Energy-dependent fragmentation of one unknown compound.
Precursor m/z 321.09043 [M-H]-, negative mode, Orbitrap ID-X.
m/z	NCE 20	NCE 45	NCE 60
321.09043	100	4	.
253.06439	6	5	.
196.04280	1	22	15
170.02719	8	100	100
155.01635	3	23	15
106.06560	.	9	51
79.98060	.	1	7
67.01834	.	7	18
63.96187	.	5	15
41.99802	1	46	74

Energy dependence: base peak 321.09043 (C15H17N2O4S-) at low CE -> 170.02719 (C7H8NO2S-) at high CE.
Question: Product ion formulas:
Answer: 196.04280 C9H10NO2S-; 170.02719 C7H8NO2S-; 155.01635 C7H7O2S-; 106.06560 C7H8N-; 67.01834 C4H3O-; 63.96187 O2S-; 41.99802 CNO-
Question: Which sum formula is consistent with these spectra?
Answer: C15H18N2O4S
Question: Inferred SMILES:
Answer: Cc1ccc(S(=O)(=O)NCCCNC(=O)c2ccco2)cc1
